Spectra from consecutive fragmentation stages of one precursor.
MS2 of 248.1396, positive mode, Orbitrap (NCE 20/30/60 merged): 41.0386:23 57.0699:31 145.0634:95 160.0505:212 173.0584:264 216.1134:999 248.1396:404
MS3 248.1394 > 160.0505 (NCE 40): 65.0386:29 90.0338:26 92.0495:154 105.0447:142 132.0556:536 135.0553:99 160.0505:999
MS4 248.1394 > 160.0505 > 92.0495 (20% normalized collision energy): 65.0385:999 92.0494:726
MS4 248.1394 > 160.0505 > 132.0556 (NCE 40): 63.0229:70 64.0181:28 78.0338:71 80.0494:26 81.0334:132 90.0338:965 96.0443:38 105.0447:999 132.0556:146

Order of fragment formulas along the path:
C13H18N3O2+ -(C5H12O)-> C8H6N3O+ -(CO)-> C7H6N3+
1. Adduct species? [M+H]+
2. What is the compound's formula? C13H17N3O2
3. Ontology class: Benzimidazoles / 2-benzimidazolylcarbamic acid esters
4. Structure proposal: CCCCc1ccc2nc(NC(=O)OC)[nH]c2c1
5. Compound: Parbendazole
